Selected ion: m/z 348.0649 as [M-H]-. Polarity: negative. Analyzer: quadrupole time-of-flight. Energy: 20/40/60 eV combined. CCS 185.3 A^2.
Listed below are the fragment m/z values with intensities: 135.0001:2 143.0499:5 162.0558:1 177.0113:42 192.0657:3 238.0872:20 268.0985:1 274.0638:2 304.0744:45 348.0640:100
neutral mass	349.0717
precursor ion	C17H15ClNO5-
fragments	304.0744 C16H15ClNO3-, 238.0872 C15H12NO2-, 177.0113 C10H6ClO-
neutral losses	CO2 (carbon dioxide) to 304.0744
formula	C17H16ClNO5
rdbe	10
groups	carboxylic acid, amide, benzene ring, furan, aryl chloride
smiles	O=C(NC1(C(=O)O)CCOCC1)c1ccc(-c2ccccc2Cl)o1
